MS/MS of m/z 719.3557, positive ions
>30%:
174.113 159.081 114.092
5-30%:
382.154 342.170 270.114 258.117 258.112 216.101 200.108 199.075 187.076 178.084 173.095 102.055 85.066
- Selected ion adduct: [2M+H]+
- Empirical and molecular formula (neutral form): C20H25NO5
- SMILES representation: Cc1cc2occ(CC(=O)N(CCC(=O)O)C3CCOCC3)c2cc1C
- Instrument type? Bruker timsTOF Pro 2
- Which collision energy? 60 eV
- Collision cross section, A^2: 260.3
